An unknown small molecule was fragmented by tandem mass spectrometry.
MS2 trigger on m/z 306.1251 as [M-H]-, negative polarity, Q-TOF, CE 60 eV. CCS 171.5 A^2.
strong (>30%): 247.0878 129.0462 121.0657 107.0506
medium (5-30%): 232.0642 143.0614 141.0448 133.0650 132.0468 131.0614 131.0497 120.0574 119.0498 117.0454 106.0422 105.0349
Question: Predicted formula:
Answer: C18H17N3O2
Question: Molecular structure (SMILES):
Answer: Cc1ccc2c(c1)C(NC(=O)Cc1c[nH]c3ncccc13)CO2
Question: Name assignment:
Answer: N-(5-methyl-2,3-dihydro-1-benzofuran-3-yl)-2-{1H-pyrrolo[2,3-b]pyridin-3-yl}acetamide
